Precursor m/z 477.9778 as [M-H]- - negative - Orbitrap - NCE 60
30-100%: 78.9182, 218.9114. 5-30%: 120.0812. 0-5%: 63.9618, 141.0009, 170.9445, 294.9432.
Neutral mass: 478.9861. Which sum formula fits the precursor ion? C20H17BrNO4S2-. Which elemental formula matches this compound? C20H18BrNO4S2. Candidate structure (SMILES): Cc1ccc(NS(=O)(=O)c2cccc(S(=O)(=O)c3ccc(Br)cc3)c2)c(C)c1.
